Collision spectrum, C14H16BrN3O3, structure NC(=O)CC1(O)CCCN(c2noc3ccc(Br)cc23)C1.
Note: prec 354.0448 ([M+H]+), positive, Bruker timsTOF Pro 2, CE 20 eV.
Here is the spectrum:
354.0450:75[C14H17BrN3O3+] 337.0208:12[C14H14BrN2O3+] 336.0348:97[C14H15BrN3O2+] 319.0090:64[C14H12BrN2O2+] 291.0133:100[C13H12BrN2O+] 278.0044:4[C12H11BrN2O+] 139.0867:7[C7H11N2O+] 122.0607:6[C7H8NO+] 112.0768:4[C6H10NO+]
Ion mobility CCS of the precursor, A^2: 169.2
